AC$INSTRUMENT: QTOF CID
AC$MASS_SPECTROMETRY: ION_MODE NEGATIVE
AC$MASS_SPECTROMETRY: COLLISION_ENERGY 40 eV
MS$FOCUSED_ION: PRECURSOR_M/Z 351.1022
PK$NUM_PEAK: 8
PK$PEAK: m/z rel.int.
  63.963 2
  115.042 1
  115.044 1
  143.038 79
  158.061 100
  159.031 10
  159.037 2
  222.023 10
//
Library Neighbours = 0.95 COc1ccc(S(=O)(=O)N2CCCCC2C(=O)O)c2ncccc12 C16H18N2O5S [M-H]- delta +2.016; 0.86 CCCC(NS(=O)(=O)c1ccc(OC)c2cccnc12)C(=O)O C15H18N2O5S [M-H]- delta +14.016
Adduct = [M-H]-
Neutral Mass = 352.1093
Candidate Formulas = C16H20N2O5S (+0.5 ppm), C14H22F2N2O2S2 (+1.1 ppm), C13H18F6O4 (-4.1 ppm), C13H19ClF2N4O3 (-5.4 ppm), C12H20N2O10 (-6.6 ppm); 103 CHNOPSFCl formulas within 10 ppm
Formula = C16H20N2O5S
Smiles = CCC(C)N(CC(=O)O)S(=O)(=O)c1ccc(OC)c2cccnc12
Name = 2-[N-(butan-2-yl)-5-methoxyquinoline-8-sulfonamido]acetic acid
